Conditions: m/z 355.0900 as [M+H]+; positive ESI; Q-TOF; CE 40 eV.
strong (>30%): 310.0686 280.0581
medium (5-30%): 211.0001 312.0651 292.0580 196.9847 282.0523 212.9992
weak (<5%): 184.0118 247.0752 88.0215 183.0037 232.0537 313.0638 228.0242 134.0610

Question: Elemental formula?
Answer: C14H18N4O3S2
Question: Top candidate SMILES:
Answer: CN(C)c1nc2sc(C(=O)NC3(C(N)=O)CCOCC3)cc2s1
Question: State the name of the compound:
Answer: N-(4-carbamoyloxan-4-yl)-2-(dimethylamino)thieno[2,3-d][1,3]thiazole-5-carboxamide
